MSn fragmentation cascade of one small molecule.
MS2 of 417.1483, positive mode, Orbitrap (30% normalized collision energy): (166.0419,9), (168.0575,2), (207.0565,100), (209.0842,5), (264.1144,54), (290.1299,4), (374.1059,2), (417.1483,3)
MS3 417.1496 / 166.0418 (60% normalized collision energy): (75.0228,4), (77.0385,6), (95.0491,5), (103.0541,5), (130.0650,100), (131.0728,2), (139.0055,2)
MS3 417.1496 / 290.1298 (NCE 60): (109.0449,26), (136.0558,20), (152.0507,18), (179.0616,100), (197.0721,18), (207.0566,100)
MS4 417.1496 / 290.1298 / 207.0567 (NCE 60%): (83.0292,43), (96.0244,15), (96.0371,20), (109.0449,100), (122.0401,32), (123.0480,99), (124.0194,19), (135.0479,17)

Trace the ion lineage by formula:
C21H23ClFN4O2+, minus C12H14FN3O2 gives C9H9ClN+
C21H23ClFN4O2+, minus C6H6ClN gives C15H17FN3O2+, minus C5H9N gives C10H8FN2O2+
Q: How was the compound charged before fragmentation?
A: [M+H]+
Q: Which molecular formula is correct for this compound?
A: C21H22ClFN4O2
Q: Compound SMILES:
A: O=C(c1cc(N2CCNC2=O)ccc1F)N1CCCN(c2ccccc2Cl)CC1
